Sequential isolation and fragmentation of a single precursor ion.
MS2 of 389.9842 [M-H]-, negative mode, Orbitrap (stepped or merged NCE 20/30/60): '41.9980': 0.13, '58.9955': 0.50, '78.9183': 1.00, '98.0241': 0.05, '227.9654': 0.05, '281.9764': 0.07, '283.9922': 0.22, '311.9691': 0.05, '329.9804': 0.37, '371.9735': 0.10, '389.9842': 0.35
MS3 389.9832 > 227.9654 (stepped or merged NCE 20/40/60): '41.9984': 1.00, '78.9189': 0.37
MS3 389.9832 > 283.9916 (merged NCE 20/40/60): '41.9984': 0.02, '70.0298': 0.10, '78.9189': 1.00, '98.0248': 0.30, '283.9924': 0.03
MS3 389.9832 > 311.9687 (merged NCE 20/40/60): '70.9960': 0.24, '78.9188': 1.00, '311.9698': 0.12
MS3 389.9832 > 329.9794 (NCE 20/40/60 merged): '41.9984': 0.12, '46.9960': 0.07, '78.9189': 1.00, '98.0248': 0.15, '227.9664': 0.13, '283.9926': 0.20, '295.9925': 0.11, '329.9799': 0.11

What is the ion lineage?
C14H17BrNO3S2- -(C6H10OS2)-> C8H7BrNO2-
C14H17BrNO3S2- -(C3H6S2)-> C11H11BrNO3-
C14H17BrNO3S2- -(C2H6OS)-> C12H11BrNO2S-
C14H17BrNO3S2- -(C2H4S)-> C12H13BrNO3S-
Suggest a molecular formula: C14H18BrNO3S2. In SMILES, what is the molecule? COc1ccc(Br)c(C(=O)NCC2(O)CSCCSC2)c1.
